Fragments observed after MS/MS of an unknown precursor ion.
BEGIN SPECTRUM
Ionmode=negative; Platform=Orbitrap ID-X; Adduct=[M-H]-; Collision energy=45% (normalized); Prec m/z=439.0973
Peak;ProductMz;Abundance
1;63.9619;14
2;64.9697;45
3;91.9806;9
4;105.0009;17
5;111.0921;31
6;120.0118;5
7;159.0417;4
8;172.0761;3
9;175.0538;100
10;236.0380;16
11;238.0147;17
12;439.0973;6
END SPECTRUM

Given [M-H]-, one obtains M = 439.0973 + 1.0073 = 440.1046 Da.
Accurate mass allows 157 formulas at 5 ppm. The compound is C17H23F3N2O4S2 (-1.3 ppm, 6 rings plus double bonds).
Given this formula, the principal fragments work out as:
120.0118 C3H6NO2S-, loss of C14H16F3NO2S
111.0921 C6H11N2-, loss of C11H11F3O4S2
105.0009 C3H5O2S-, loss of C14H17F3N2O2S
91.9806 CH2NO2S-, loss of C16H20F3NO2S
64.9697 HO2S-, loss of C17H21F3N2O2S
63.9619 O2S-, loss of C17H22F3N2O2S
Fragment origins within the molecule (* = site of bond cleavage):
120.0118 *N(*)S(=O)(=O)C1CC1
111.0921 *NCC1CCN(*)CC1
105.0009 *S(=O)(=O)C1CC1
Structure: O=S(=O)(Cc1ccc(C(F)(F)F)cc1)NCC1CCN(S(=O)(=O)C2CC2)CC1 (C17H23F3N2O4S2).
